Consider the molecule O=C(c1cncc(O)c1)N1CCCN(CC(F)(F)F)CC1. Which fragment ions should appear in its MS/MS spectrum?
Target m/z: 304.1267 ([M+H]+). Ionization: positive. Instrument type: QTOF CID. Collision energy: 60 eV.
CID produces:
68.0510 4; 78.0351 12; 80.0503 4; 92.0313 4; 94.0299 32; 95.0376 26; 96.0453 100; 108.0454 5; 109.0532 4; 110.0222 9; 112.0380 7; 122.0248 6; 122.0611 4; 124.0403 99; 126.0537 16; 138.0549 6; 151.0509 9; 152.0692 3; 162.0537 4; 181.0584 3
CCS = 164.1
